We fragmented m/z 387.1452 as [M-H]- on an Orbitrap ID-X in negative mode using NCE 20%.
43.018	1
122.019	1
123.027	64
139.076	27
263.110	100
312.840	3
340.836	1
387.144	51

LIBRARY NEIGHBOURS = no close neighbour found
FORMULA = C22H28O2S2
FRAGMENTS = 263.110 C15H19O2S-, 139.076 C8H11O2-, 123.027 C7H7S-
RDBE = 9
CLASS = Fatty Acyls / Fatty acids and conjugates
SMILES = O=C(O)CCCCC(CCSCc1ccccc1)SCc1ccccc1
